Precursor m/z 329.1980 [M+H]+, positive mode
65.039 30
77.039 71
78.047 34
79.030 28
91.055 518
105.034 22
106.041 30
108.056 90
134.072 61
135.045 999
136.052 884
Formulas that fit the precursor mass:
C15H25FN4O3 (-1.1 ppm), C18H24N4O2 (+2.4 ppm), C11H29FN6S2 (+8.6 ppm), C11H29N4O5P (+9.6 ppm); 30 CHNOPSFCl formulas within 10 ppm
Which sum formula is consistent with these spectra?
C18H24N4O2
Deduce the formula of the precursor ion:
C18H25N4O2+
Formula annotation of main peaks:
135.045 C8H7O2+, 134.072 C7H8N3+, 108.056 C5H6N3+, 91.055 C7H7+, 78.047 C6H6+, 77.039 C6H5+, 65.039 C5H5+
2D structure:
COc1cccc(CNC2CCN(c3ncccn3)CC2)c1OC
Instrument:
Bruker timsTOF Pro 2
Collision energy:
60 eV
CCS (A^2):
181.8
